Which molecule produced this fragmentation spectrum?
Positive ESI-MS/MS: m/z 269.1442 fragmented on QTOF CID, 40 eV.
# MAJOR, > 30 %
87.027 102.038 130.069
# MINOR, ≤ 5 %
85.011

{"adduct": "[M+H]+", "fragments": "130.069 C6H12NS+, 102.038 C4H8NS+, 87.027 C4H7S+", "formula": "C12H20N4OS", "rdbe": "5", "smiles": "c1(NC(=O)CN2CCCSCC2)cc(C)nn1C"}
